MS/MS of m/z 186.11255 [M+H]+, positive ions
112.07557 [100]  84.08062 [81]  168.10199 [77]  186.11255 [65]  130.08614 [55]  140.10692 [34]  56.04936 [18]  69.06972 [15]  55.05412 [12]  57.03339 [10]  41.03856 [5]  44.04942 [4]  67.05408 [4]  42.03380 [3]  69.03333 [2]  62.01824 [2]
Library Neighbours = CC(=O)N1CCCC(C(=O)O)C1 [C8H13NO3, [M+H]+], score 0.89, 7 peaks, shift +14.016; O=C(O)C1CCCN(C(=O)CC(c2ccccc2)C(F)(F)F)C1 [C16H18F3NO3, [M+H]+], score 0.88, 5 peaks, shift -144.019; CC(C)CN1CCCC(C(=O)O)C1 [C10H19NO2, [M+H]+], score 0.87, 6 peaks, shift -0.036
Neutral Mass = 185.1052
Candidate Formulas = C9H15NO3 (+0.4 ppm)
Formula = C9H15NO3
Precursor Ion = C9H16NO3+
Fragments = 168.10199 C9H14NO2+, 140.10692 C8H14NO+, 130.08614 C6H12NO2+, 112.07557 C6H10NO+, 84.08062 C5H10N+
Neutral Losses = H2O (water) to 168.10199; CH2O2 (formic acid (or H2O + CO)) to 140.10692
Name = 1-propionylpiperidine-3-carboxylic acid
Smiles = CCC(=O)N1CCCC(C(=O)O)C1
Instrument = Orbitrap ID-X, MSn scans merged into one pseudo-MS2
Collision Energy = merged NCE 15/20/30/40/60
